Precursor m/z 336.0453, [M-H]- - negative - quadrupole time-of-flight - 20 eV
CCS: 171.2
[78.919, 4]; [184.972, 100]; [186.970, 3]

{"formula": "C13H16BrN5O", "smiles": "Cc1nc(NC(=O)NCCc2ccnn2C)ccc1Br", "name": "1-(5-bromo-6-methylpyridin-2-yl)-3-[2-(1-methyl-1H-pyrazol-5-yl)ethyl]urea"}
